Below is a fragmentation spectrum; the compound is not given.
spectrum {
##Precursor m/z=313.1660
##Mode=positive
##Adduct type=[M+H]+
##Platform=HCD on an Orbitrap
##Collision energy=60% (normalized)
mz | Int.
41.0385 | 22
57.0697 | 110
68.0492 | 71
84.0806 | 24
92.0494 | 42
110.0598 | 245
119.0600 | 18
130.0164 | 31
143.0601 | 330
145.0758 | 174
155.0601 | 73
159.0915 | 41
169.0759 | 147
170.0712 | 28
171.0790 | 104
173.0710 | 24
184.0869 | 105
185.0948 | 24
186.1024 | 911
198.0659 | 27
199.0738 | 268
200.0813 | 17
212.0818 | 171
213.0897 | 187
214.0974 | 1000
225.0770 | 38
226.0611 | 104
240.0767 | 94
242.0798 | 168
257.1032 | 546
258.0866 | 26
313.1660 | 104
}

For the [M+H]+ case the neutral comes to 313.1660 - 1.0073 = 312.1587 Da.
Candidates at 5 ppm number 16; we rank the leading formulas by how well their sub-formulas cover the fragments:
C17H20N4O2 +0.3 ppm, 99%
C8H22FN8O2P 0.0 ppm, 83%
C9H22ClFN8O -0.6 ppm, 43%
C12H21ClN8 +3.1 ppm, 38%
Going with C17H20N4O2 here - most fragments fit it, +0.3 ppm off, RDBE 10.
Fragment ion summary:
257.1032 C13H13N4O2+, loss of C4H8
242.0798 C12H10N4O2+, loss of C5H11
214.0974 C12H12N3O+, loss of C5H9NO
213.0897 C12H11N3O+, loss of C5H10NO
212.0818 C12H10N3O+, loss of C5H11NO
199.0738 C11H9N3O+, loss of C6H12NO
186.1024 C11H12N3+, loss of C6H9NO2
184.0869 C11H10N3+, loss of C6H11NO2
57.0697 C4H9+, loss of C13H12N4O2; butyl cation
Fragment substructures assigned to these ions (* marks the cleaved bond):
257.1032 *NC(=O)c1cc2c(=O)n3cccc(C)c3nc2n1C
214.0974 *c1cc2c(=O)n3cccc(C)c3nc2n1C
213.0897 *c1cc2c(=O)n3cccc(C)c3nc2n1C
212.0818 *c1cc2c(=O)n3cccc(C)c3nc2n1C
The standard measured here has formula C17H20N4O2 and structure CCC(C)NC(=O)c1cc2c(=O)n3cccc(C)c3nc2n1C.
